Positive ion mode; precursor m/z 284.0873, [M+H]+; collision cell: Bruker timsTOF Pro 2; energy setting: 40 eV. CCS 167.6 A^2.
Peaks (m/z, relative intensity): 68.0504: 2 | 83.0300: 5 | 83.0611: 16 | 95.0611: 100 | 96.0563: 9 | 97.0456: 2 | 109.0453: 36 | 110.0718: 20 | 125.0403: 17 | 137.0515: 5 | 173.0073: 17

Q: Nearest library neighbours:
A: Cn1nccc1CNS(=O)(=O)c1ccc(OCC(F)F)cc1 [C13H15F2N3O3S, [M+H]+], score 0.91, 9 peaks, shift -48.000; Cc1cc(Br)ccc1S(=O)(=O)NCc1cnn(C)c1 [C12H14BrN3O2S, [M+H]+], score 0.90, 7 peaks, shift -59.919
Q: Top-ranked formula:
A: C12H14FN3O2S
Q: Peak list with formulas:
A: 173.0073 C7H6FO2S+; 110.0718 C5H8N3+; 109.0453 C7H6F+; 83.0611 C4H7N2+
Q: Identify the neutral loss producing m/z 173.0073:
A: C5H9N3
Q: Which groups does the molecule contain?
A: sulfonamide, benzene ring, pyrazole, aryl fluoride
Q: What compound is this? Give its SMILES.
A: Cc1ccc(S(=O)(=O)NCc2cnn(C)c2)c(F)c1
